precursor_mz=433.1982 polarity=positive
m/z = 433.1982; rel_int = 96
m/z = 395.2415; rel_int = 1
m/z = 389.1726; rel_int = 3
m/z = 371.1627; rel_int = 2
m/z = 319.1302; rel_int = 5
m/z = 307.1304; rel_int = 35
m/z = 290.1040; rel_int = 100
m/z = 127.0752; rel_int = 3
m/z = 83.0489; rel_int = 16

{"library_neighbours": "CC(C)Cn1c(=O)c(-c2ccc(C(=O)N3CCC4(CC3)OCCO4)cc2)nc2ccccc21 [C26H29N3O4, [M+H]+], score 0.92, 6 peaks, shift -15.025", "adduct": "[M+H]+", "candidate_formulas": "C23H24N6O3 (-0.2 ppm), C17H25N10O2P (+2.2 ppm), C12H27ClF2N10O3 (-3.5 ppm), C17H35Cl2FN4OS (+3.8 ppm); 83 CHNOPSFCl formulas within 5 ppm", "formula": "C23H24N6O3", "smiles": "O1CCOC12CCN(C(=O)CCc1nnc3c4cc(-c5ccccc5)nn4ccn13)CC2", "instrument": "Orbitrap ID-X", "collision_energy": "20% (normalized)"}
